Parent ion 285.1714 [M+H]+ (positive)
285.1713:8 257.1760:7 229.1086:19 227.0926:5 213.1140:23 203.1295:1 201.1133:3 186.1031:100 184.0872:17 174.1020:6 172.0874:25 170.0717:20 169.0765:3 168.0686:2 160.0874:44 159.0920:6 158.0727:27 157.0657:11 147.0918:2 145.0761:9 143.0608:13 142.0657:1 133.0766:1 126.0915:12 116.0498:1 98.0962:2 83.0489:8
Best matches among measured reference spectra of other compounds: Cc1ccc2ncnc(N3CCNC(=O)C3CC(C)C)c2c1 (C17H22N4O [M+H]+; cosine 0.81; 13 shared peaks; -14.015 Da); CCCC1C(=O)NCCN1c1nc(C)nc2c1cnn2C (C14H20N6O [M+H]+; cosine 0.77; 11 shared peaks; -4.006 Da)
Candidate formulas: C16H20N4O (+1.5 ppm), C10H22F2N4O3 (-6.6 ppm), C12H26ClFN2O2 (-9.0 ppm); 17 CHNOPSFCl formulas within 10 ppm
Give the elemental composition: C16H20N4O
Give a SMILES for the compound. CCCC1C(=O)NCCN1c1ncnc2cccc(C)c12
Instrument: Bruker timsTOF Pro 2
Collision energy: 40 eV
Collision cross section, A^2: 163.8
